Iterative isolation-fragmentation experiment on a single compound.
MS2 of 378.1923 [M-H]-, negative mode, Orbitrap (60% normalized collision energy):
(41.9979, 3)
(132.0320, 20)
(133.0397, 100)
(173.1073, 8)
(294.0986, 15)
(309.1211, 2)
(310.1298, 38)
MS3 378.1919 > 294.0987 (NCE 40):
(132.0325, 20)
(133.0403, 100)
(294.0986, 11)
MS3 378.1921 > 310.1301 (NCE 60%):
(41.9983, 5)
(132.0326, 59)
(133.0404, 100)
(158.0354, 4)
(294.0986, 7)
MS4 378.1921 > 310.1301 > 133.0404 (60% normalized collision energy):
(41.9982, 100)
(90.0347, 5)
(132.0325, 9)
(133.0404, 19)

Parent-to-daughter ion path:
C21H24N5O2- -(C6H12)-> C15H12N5O2-
C21H24N5O2- -(C5H8)-> C16H16N5O2- -(C9H11N3O)-> C7H5N2O-
{"formula": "C21H25N5O2", "smiles": "CN(C)c1cc(CNC(=O)c2ccc3c(c2)[nH]c(=O)n3C2CCCC2)ccn1"}
